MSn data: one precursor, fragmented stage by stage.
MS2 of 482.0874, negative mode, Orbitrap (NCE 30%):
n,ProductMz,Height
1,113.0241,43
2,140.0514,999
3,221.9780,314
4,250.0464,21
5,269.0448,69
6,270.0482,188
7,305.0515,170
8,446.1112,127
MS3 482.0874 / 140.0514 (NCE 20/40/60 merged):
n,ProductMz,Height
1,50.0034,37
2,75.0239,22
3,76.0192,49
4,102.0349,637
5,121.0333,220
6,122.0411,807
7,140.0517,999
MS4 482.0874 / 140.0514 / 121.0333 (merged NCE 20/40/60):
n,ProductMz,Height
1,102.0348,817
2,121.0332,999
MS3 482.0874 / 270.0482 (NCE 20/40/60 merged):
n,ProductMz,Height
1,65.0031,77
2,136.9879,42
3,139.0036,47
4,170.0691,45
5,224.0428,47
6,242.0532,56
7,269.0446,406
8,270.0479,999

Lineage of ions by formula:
C22H23Cl2FN3O2S-, minus C15H16Cl2N2OS gives C7H7FNO-, minus H3O gives C7H4FN-
1. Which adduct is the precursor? [M+Cl]-
2. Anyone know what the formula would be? C22H23ClFN3O2S
3. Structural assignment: CC(C)(C)c1nc(-c2cccc(Cl)c2)c(CNC(=O)Nc2ccc(CO)c(F)c2)s1
